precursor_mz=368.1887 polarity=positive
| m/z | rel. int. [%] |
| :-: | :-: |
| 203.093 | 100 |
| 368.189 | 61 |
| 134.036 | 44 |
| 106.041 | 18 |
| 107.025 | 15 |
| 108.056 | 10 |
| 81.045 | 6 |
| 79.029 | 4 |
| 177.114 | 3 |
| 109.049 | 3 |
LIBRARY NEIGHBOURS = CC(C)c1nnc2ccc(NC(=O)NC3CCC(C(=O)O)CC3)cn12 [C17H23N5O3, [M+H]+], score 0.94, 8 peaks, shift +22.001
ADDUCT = [M+H]+
FORMULA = C20H22FN5O
FRAGMENTS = 203.093 C10H11N4O+; 177.114 C9H13N4+; 81.045 C4H5N2+; 79.029 C4H3N2+
SMILES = CC(C)c1nnc2ccc(NC(=O)NC3CC(c4cccc(F)c4)C3)cn12
INSTRUMENT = Bruker timsTOF Pro 2
COLLISION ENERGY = stepped 20/40/60 eV
CCS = 201.8
